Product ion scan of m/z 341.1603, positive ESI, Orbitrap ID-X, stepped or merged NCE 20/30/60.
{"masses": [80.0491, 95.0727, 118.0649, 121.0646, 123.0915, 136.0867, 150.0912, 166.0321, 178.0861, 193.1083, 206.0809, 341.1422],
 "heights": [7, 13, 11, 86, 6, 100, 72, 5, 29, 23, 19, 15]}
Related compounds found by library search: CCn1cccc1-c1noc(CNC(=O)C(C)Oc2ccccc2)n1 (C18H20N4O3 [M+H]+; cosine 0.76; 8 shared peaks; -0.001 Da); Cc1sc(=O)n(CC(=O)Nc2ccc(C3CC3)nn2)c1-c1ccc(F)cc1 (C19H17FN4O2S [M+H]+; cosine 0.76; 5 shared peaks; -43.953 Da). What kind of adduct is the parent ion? [M+H]+. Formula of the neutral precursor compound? C18H20N4O3. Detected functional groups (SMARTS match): amide; methoxy; benzene ring. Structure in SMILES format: CCn1cccc1-c1noc(CNC(=O)Cc2ccc(OC)cc2)n1.
